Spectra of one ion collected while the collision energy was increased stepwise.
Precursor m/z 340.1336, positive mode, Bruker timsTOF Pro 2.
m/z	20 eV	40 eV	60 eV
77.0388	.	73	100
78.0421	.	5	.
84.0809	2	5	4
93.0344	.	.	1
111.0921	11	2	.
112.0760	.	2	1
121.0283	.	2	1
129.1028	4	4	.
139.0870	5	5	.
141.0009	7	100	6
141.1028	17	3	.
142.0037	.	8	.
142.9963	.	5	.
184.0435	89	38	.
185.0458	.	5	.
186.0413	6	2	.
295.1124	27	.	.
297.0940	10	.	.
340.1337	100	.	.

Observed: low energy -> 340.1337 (C15H22N3O4S+) base peak; high energy -> 77.0388 (C6H5+) base peak.
{"adduct": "[M+H]+", "fragments": "295.1124 C14H19N2O3S+, 184.0435 C8H10NO2S+, 141.1028 C7H13N2O+, 141.0009 C6H5O2S+, 111.0921 C6H11N2+, 77.0388 C6H5+", "formula": "C15H21N3O4S", "smiles": "c1ccccc1S(=O)(=O)N(C)CC(=O)N1CCC(C)(C(N)=O)C1"}
